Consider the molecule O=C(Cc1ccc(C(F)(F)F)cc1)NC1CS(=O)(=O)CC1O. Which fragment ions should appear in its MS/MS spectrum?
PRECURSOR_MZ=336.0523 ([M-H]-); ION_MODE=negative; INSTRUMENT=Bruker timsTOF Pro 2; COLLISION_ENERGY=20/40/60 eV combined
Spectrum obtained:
78.986 <100> <CH3O2S->
114.054 <19>
114.057 <23> <C5H8NO2->
118.106 <2>
159.044 <60>
194.988 <2>
256.055 <20>
256.060 <83> <C12H9F3NO2->
336.056 <18> <C13H13F3NO4S->
